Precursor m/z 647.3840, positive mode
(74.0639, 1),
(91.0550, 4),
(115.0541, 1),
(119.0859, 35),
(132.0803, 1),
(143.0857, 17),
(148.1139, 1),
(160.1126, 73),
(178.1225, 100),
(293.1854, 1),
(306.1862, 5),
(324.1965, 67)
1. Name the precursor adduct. [2M+H]+
2. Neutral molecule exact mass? 323.1885
3. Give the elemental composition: C21H25NO2
4. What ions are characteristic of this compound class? 91.0550 = benzyl/tropylium
5. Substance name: 2-(2,5-dimethylphenyl)-1-[3-(hydroxymethyl)-3-phenylpyrrolidin-1-yl]ethan-1-one
6. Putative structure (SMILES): Cc1ccc(C)c(CC(=O)N2CCC(CO)(c3ccccc3)C2)c1
7. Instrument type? Bruker timsTOF Pro 2
8. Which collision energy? 60 eV
9. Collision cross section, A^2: 258.9
